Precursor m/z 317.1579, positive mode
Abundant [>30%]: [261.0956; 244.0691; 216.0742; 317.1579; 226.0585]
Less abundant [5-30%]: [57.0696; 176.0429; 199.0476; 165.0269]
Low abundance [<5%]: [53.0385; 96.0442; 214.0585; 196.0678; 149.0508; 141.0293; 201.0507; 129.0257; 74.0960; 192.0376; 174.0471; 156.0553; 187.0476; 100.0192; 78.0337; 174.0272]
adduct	[M+H]+
formula	C14H19F3N4O
precursor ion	C14H20F3N4O+
diagnostic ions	57.0696 = butyl cation
smiles	CC(C)(C)NC(=O)C1CCN(c2nccc(C(F)(F)F)n2)C1
instrument	Orbitrap ID-X, MSn scans merged into one pseudo-MS2
collision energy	stepped or merged NCE 20/30/40/60
